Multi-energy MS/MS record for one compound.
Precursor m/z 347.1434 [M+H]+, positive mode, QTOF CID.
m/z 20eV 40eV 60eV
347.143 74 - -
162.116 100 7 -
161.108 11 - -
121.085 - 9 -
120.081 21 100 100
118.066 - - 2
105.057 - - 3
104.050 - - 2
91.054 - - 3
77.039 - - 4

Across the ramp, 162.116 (C10H14N2+) is the base peak at the low end and 120.081 (C8H10N+) at the high end.
fragments: 162.116 C10H14N2+, 161.108 C10H13N2+, 120.081 C8H10N+
formula: C18H22N2O3S
smiles: COc1ccc(C)cc1S(=O)(=O)N1CCN(c2ccccc2)CC1
